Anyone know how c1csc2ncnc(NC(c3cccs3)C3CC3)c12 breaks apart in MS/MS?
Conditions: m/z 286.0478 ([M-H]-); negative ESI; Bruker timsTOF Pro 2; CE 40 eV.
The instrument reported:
82.9971:100% "C4H3S-"
135.0031:11% "C6H3N2S-"
150.0140:20% "C6H4N3S-"
174.0126:12% "C8H4N3S-"
